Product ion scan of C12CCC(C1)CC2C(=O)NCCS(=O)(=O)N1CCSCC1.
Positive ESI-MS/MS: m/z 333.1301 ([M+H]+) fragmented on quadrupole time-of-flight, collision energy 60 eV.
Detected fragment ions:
(95.0861, 100) [C7H11+]  (104.0533, 12) [C4H10NS+]  (166.1236, 11) [C10H16NO+]  (93.0703, 7) [C7H9+]  (76.0221, 2) [C2H6NS+]
CCS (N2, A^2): 179.0
